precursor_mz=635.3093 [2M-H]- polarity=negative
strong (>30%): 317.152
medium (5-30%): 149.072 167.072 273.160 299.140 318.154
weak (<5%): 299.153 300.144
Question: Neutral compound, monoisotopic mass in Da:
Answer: 318.1580
Question: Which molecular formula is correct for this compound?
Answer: C17H22N2O4
Question: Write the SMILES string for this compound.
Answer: CC(=O)Nc1ccc(NC(=O)CC2(C(=O)O)CCCCC2)cc1
Question: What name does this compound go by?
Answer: 1-{[(4-acetamidophenyl)carbamoyl]methyl}cyclohexane-1-carboxylic acid
Question: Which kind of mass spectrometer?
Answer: Bruker timsTOF Pro 2
Question: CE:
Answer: 20/40/60 eV combined
Question: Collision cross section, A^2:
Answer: 248.8
